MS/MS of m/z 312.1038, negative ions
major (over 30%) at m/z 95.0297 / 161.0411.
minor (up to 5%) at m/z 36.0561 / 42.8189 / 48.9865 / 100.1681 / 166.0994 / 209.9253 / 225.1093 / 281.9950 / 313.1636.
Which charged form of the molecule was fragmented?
[M-H]-
What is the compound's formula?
C18H16FNO3
Double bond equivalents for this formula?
11
Top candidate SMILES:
O=C(O)c1cccc(CNC(=O)C2CC2c2ccc(F)cc2)c1
Library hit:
3-({[2-(4-fluorophenyl)cyclopropyl]formamido}methyl)benzoic acid
MS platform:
Bruker timsTOF Pro 2
Collision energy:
60 eV
CCS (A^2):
196.4
